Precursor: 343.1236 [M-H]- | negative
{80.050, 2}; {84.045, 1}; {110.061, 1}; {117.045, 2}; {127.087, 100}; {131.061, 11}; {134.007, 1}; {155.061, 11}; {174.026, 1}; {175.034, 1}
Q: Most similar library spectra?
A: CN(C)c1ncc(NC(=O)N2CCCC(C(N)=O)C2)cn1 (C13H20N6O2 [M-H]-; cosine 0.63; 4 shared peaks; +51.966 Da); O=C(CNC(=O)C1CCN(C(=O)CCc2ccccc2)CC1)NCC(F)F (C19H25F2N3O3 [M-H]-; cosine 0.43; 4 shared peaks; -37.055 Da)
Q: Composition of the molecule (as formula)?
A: C17H20N4O2S
Q: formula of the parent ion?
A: C17H19N4O2S-
Q: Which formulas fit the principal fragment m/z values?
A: 127.087 C6H11N2O-
Q: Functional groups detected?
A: amide; urea; pyridine; piperidine; thiophene
Q: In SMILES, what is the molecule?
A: Cc1ccc(-c2ncccc2NC(=O)N2CCCC(C(N)=O)C2)s1
Q: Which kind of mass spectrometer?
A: Bruker timsTOF Pro 2
Q: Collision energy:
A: 60 eV
Q: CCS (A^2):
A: 192.8
